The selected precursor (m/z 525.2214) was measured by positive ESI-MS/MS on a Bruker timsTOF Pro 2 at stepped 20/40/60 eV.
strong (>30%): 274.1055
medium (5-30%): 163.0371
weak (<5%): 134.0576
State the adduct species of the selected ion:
[2M+Na]+
Neutral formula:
C13H17NO4
Formula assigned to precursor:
C26H34N2NaO8+
Output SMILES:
Cc1cc(C)c(C(=O)N2CCCC2CC(=O)O)o1
